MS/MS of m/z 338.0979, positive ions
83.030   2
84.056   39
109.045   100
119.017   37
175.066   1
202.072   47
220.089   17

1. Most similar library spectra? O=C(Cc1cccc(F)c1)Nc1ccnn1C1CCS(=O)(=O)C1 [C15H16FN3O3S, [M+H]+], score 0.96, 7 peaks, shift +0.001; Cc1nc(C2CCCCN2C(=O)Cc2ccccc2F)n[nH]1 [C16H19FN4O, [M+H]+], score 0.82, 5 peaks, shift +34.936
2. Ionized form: [M+H]+
3. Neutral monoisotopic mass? 337.0896
4. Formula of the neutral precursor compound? C15H16FN3O3S
5. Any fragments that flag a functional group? 109.045 = fluorobenzyl
6. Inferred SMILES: O=C(Cc1ccccc1F)Nc1ccnn1C1CCS(=O)(=O)C1
7. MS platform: Bruker timsTOF Pro 2
8. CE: 40 eV
